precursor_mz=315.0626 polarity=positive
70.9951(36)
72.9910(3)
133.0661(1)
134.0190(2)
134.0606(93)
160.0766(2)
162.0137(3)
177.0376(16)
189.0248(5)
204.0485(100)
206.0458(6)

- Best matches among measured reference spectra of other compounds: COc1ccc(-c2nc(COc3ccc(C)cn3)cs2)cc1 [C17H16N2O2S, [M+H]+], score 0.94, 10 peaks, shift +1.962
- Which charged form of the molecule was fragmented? [M+H]+
- Exact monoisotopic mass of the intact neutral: 314.0548
- Determine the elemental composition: C16H14N2OS2
- Fragmentation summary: 204.0485 C11H10NOS+, 189.0248 C10H7NOS+
- Any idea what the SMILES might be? COc1ccc(-c2nc(CSc3ccccn3)cs2)cc1
- MS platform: Bruker timsTOF Pro 2
- Which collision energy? 40 eV
- CCS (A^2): 168.1
